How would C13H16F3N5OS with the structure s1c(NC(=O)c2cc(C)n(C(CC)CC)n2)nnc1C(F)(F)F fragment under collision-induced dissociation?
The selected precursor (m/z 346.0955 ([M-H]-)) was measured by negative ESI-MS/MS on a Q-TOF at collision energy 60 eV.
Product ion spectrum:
m/e	height	annotation
219.125	232
167.985	116	C3HF3N3S-
161.046	48
151.124	103	C9H15N2-
149.047	999
109.001	117
106.041	46	C5H4N3-
81.046	685	C4H5N2-
Ion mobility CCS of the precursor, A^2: 184.1
